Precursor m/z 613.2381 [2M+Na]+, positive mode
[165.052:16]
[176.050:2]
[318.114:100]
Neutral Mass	295.1242
Formula	C15H21NO3S
Precursor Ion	C30H42N2NaO6S2+
Fragments	318.114 C15H21NNaO3S+
Smiles	CC(C)(CC(=O)O)CC(=O)N1CCCC1c1ccsc1
Instrument	Bruker timsTOF Pro 2
Collision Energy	40 eV
Ccs	242.3
